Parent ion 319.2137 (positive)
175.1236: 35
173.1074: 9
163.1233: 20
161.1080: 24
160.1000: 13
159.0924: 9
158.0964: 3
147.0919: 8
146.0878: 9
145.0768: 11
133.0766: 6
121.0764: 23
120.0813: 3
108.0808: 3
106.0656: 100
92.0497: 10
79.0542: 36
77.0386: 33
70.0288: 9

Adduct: [M+H]+
Candidate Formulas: C17H26N4O2 (+2.7 ppm), C12H27ClN8 (+5.4 ppm), C12H26F4N4O (+6.8 ppm), C14H30N4O2S (-7.9 ppm); 14 CHNOPSFCl formulas within 10 ppm
Formula: C17H26N4O2
Precursor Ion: C17H27N4O2+
Smiles: Cc1ccc(CNC(=O)N2CCOCC2C)c(N2CCCC2)n1
Instrument: Bruker timsTOF Pro 2
Collision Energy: 60 eV
Ccs: 180.1
